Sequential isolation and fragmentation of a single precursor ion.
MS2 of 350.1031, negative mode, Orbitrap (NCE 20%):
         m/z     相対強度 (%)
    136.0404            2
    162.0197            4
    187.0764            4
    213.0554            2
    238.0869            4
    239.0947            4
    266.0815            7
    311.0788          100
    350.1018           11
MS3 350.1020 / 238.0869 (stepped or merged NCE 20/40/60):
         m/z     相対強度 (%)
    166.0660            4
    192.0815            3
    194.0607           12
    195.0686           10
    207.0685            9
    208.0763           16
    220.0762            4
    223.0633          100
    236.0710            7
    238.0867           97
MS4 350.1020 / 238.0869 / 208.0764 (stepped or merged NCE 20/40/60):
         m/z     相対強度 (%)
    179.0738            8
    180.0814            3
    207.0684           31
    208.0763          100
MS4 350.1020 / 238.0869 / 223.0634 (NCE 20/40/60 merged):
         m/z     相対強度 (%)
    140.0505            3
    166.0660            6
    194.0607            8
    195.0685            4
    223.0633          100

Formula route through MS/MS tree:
C20H16NO5-, minus C5H4O3 gives C15H12NO2-, minus CH2O gives C14H10NO-
C20H16NO5-, minus C5H4O3 gives C15H12NO2-, minus CH3 gives C14H9NO2-
ADDUCT: [M-H]-
FORMULA: C20H17NO5
SMILES: c1(NC(=O)C=Cc2ccc(OCC#C)c(OC)c2)ccccc1C(=O)O
